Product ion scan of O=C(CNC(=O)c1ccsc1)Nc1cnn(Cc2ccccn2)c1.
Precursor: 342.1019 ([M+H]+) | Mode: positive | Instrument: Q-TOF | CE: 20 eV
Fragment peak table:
110.9908:0.136, 140.0171:0.088, 168.0121:0.154, 175.0984:1.000, 185.0828:0.026, 342.1029:0.286
CCS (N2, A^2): 185.6
